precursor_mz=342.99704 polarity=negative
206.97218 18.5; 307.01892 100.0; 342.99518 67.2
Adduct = [M+Cl]-
Formula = C12H13BrN4O
Fragments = 307.01892 C12H12BrN4O-
Smiles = CC(CNC(=O)c1cccc(Br)c1)n1cncn1
Instrument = Orbitrap ID-X
Collision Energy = NCE 15%
